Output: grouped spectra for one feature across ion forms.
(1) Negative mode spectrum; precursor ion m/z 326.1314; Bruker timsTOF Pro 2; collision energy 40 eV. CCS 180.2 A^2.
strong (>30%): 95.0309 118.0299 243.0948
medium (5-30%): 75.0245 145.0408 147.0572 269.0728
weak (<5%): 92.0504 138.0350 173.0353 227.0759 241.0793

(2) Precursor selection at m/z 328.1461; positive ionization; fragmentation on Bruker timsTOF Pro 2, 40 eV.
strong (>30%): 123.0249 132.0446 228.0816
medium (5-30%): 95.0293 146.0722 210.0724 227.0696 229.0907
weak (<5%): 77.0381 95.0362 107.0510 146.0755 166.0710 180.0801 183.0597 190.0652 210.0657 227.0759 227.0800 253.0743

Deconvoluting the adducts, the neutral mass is 327.1387 from 326.1314 as [M-H]-; 327.1388 from 328.1461 as [M+H]+.
{"formula": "C18H18FN3O2", "fragments": "from the [M-H]- precursor, 269.0728 C15H10FN2O2-; 243.0948 C14H12FN2O-; 118.0299 C7H4NO-; 95.0309 C6H4F-; 75.0245 C6H3-", "smiles": "O=C(NCc1cccc(NC(=O)c2cccc(F)c2)c1)NC1CC1", "name": "N-(3-{[(cyclopropylcarbamoyl)amino]methyl}phenyl)-3-fluorobenzamide"}
